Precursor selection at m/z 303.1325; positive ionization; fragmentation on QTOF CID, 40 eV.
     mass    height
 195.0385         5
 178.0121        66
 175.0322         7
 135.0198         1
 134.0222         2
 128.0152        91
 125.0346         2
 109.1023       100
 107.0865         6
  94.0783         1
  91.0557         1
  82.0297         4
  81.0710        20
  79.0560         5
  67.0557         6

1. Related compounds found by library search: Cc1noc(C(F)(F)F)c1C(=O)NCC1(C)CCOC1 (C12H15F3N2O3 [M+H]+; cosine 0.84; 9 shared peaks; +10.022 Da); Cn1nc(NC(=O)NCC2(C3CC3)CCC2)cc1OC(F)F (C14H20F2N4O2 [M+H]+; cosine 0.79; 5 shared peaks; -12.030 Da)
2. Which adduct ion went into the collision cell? [M+H]+
3. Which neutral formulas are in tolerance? C7H17F3N8S (+1.1 ppm), C11H19ClN6O2 (-1.9 ppm), C14H17F3N2O2 (+3.3 ppm); 39 CHNOPSFCl formulas within 10 ppm
4. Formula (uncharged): C14H17F3N2O2
5. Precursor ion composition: C14H18F3N2O2+
6. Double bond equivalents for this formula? 6
7. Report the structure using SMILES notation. Cc1noc(C(F)(F)F)c1C(=O)NCC1(C2CC2)CCC1
8. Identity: N-[(1-cyclopropylcyclobutyl)methyl]-3-methyl-5-(trifluoromethyl)-1,2-oxazole-4-carboxamide
